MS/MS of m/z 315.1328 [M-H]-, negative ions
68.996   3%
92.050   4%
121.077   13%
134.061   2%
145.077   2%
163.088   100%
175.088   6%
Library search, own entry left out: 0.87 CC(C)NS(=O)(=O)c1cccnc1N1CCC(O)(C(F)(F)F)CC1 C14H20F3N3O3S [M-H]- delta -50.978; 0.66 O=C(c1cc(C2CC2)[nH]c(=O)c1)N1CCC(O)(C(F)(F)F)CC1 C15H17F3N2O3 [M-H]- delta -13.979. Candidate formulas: C15H19F3N2O2 (+0.7 ppm), C11H26FN2O3PS (+4.7 ppm), C10H22F2N4O3S (+6.4 ppm), C13H18F6N2 (+8.4 ppm); 44 CHNOPSFCl formulas within 10 ppm. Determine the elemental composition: C15H19F3N2O2. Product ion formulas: 175.088 C10H11N2O-, 121.077 C7H9N2-, 92.050 C6H6N-. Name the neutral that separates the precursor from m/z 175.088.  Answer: C5H7F3O. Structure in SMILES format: CC(=O)Nc1ccccc1CN1CCC(O)(C(F)(F)F)CC1. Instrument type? Bruker timsTOF Pro 2. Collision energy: 40 eV. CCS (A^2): 163.5.
